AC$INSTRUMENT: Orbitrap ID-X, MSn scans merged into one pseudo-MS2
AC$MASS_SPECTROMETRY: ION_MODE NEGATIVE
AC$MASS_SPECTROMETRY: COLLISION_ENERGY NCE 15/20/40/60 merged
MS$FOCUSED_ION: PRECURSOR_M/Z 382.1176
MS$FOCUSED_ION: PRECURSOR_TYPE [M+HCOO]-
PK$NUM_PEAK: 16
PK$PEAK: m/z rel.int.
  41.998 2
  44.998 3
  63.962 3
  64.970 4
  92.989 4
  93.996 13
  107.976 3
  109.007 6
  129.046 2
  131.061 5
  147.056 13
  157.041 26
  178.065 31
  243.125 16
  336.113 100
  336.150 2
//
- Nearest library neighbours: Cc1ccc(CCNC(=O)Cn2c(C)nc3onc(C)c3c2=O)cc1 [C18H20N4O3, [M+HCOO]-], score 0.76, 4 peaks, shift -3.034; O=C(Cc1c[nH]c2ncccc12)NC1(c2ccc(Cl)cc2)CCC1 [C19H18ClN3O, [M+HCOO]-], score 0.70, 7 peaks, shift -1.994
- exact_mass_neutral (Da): 337.1209
- Candidate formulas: C9H20ClN9OS (-1.8 ppm), C10H23F3N3O2PS (-2.0 ppm), C14H19N5O3S (-4.3 ppm), C8H18F3N5O6 (-4.5 ppm); 29 CHNOPSFCl formulas within 5 ppm
- Molecular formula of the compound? C14H19N5O3S
- Assigned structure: CNS(=O)(=O)N1CCN(C(=O)Cc2c[nH]c3ncccc23)CC1
